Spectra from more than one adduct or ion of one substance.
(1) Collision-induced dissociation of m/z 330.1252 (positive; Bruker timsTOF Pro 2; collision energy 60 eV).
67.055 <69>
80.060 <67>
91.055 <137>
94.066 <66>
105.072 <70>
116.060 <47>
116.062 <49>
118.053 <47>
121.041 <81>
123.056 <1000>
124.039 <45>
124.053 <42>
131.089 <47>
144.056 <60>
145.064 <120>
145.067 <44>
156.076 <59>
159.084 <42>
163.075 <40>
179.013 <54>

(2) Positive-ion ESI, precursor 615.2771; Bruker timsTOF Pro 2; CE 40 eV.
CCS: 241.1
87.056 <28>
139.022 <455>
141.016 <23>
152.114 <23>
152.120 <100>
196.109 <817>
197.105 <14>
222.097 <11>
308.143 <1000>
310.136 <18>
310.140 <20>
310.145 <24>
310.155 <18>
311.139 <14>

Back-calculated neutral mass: 307.1360 from 330.1252 as [M+Na]+, 307.1349 from 615.2771 as [2M+H]+.
Q: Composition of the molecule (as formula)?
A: C15H21N3O2S
Q: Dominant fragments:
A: from the [2M+H]+ precursor, 308.143 C15H22N3O2S+; 196.109 C9H14N3O2+; 152.120 C8H14N3+; 139.022 C7H7OS+
Q: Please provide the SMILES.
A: CCc1ccc(C(=O)N2CCC(N3CCNC3=O)CC2)s1
